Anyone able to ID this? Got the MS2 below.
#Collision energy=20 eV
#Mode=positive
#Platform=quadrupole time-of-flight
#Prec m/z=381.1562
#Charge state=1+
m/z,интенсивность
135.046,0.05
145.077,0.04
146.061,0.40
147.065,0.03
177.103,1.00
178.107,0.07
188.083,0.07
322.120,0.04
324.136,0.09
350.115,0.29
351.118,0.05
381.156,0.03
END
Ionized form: [M+H]+
Monoisotopic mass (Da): 380.1485
Precursor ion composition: C20H21N4O4+
MolecularFormula: C20H20N4O4
Degree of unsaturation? 13
Which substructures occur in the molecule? amide; aniline nitrogen; benzene ring
SMILES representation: CNC(=O)c1cc(C)ccc1NCc1noc(C2COc3ccccc3O2)n1
